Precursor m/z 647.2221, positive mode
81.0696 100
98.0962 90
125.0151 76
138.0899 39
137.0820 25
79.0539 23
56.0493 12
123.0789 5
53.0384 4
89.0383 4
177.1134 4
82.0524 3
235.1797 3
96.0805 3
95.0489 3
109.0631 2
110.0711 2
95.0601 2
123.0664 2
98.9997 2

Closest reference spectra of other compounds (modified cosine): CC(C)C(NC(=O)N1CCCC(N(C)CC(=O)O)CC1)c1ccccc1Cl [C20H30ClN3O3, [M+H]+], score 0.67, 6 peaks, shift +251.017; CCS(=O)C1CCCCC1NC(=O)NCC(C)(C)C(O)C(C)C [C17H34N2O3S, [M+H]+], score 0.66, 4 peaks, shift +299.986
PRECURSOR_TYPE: [M+H]+
Anyone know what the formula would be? C30H39ClN6O4S2
Which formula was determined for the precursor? C30H40ClN6O4S2+
Which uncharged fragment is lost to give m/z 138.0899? C24H30ClN2O4S2
Notable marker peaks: 125.0151 = chlorobenzyl
Name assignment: Deltasonamide 2
Top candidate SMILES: CNc1nccc(CN(C2CCC(N)CC2)S(=O)(=O)c2ccc(S(=O)(=O)N(Cc3ccc(Cl)cc3)C3CCCC3)cc2)n1
Instrument: Orbitrap ID-X
Collision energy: NCE 60
